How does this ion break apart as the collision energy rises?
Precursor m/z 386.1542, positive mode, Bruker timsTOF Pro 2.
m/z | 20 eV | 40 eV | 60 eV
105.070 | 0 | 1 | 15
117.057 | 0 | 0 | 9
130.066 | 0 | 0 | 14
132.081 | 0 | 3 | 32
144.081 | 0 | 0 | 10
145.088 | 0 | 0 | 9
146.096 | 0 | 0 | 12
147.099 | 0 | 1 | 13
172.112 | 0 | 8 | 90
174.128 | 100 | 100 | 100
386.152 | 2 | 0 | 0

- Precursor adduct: [M+H]+
- Major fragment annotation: 174.128 C12H16N+, 172.112 C12H14N+, 146.096 C10H12N+, 132.081 C9H10N+, 130.066 C9H8N+, 105.070 C8H9+
- Neutral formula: C20H23N3O3S
- Candidate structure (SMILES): CC(NS(=O)(=O)Cc1noc2ccccc12)c1cccc(N2CCCC2)c1
- Annotated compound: 1-(1,2-benzoxazol-3-yl)-N-{1-[3-(pyrrolidin-1-yl)phenyl]ethyl}methanesulfonamide
